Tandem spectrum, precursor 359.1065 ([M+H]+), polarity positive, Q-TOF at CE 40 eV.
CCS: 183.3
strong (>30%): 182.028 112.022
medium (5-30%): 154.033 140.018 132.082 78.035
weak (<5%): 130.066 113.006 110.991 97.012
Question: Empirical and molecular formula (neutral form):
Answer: C18H18N2O4S
Question: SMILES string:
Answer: CC(=O)NCc1ccc(C(=O)N2Cc3ccccc3CC2C(=O)O)s1
